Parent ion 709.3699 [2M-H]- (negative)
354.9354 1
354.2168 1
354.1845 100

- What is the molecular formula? C20H25N3O3
- Instrument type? Bruker timsTOF Pro 2
- Which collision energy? 20 eV
- Collision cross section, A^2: 261.7
